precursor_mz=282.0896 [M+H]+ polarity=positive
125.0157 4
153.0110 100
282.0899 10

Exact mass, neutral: 281.0819. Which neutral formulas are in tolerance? C9H13F2N3O5 (0.0 ppm), C14H16ClNO3 (+1.6 ppm), C20H11NO (-6.2 ppm), C12H13ClFN5 (-7.2 ppm); 32 CHNOPSFCl formulas within 10 ppm. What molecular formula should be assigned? C14H16ClNO3. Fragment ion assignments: 153.0110 C8H6ClO+, 125.0157 C7H6Cl+. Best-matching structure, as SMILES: Cc1c(Cl)cccc1C(=O)N(CC(=O)O)CC1CC1. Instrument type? Bruker timsTOF Pro 2. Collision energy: 20 eV. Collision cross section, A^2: 161.6.
